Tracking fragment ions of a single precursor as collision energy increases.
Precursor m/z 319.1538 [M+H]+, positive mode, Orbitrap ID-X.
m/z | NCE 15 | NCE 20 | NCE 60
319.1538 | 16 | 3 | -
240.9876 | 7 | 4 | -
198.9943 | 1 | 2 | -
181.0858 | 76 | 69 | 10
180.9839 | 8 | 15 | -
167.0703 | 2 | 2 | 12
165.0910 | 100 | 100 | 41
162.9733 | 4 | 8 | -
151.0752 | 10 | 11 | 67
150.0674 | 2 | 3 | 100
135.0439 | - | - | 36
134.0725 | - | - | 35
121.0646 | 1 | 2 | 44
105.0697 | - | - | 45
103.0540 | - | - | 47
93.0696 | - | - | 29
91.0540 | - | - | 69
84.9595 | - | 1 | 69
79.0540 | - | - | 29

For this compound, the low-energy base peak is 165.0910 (C10H13O2+) and the high-energy base peak is 150.0674 (C9H10O2+).
1. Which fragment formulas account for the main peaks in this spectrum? 181.0858 C10H13O3+; 167.0703 C9H11O3+; 165.0910 C10H13O2+; 151.0752 C9H11O2+; 150.0674 C9H10O2+; 135.0439 C8H7O2+; 134.0725 C9H10O+; 121.0646 C8H9O+
2. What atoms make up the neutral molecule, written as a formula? C18H22O5
3. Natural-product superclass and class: Shikimates and Phenylpropanoids / Stilbenoids / Monomeric stilbenes
4. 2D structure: C(Cc1ccc(OC)c(OC)c1)c1cc(OC)c(O)c(OC)c1
5. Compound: Chrysotoxine
6. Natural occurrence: Dendrobium nobile, Dendrobium chryseum and 2 more
